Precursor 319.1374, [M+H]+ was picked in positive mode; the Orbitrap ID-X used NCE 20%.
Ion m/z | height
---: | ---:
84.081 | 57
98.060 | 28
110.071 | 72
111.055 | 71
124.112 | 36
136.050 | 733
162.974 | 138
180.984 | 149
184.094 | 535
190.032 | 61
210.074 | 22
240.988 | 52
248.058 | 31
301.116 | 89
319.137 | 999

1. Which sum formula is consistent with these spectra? C13H17F3N4O2
2. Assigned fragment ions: 184.094 C7H13F3NO+; 136.050 C6H6N3O+; 110.071 C5H8N3+
3. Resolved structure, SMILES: Cc1nccc(NC(=O)N2CCCC(O)(C(F)(F)F)CC2)n1
